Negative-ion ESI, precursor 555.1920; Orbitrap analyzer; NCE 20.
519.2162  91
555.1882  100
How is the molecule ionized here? [M+Cl]-. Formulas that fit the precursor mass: C28H37ClO7 (-0.4 ppm), C22H38ClFN6OS2 (+0.9 ppm), C18H34F6N2O8 (+1.3 ppm), C20H43ClFN4O2PS2 (-2.2 ppm), C23H39ClFN4O2PS (+4.2 ppm); 174 CHNOPSFCl formulas within 5 ppm. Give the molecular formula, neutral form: C28H37ClO7. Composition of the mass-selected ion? C28H37Cl2O7-. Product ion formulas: 519.2162 C28H36ClO7-. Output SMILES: CCC(=O)OCC(=O)C1(OC(=O)CC)C(C)CC2C3CCC4=CC(=O)C=CC4(C)C3(Cl)C(O)CC21C. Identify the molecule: Beclomethasone dipropionate.
